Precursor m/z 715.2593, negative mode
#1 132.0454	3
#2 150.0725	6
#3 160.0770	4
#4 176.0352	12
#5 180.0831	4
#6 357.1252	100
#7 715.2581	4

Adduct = [2M-H]-
Neutral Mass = 358.1329
Formula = C19H19FN2O4
Fragments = 357.1252 C19H18FN2O4-; 176.0352 C9H6NO3-; 150.0725 C9H9FN-
Smiles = c1cc(C2CN(C(=O)NCc3cccc(C(=O)O)c3)CCO2)ccc1F
Name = 3-({[2-(4-fluorophenyl)morpholine-4-carbonyl]amino}methyl)benzoic acid
Instrument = Bruker timsTOF Pro 2
Collision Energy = 20/40/60 eV combined
Ccs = 263.9
